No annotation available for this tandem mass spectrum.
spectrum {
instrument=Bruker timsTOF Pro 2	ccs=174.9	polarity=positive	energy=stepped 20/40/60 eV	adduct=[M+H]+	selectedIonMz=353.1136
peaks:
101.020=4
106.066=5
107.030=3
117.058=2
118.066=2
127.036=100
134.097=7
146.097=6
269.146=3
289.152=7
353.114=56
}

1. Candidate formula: C17H18F2N2O2S
2. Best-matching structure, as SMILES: O=S(=O)(Cc1ccc(F)cc1F)NCC1(c2ccccn2)CCC1
